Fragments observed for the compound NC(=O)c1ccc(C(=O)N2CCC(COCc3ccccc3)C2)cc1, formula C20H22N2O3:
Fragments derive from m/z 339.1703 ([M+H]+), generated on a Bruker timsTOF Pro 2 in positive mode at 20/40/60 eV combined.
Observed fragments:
HIGH, 30-100%:
91.0542 [C7H7+]
MID, 5-30%:
148.0400 [C8H6NO2+], 232.0969 [C13H14NO3+], 339.1700 [C20H23N2O3+]
LOW, 0-5%:
65.0387 [C5H5+], 103.0179 [C7H3O+], 247.1078 [C13H15N2O3+]
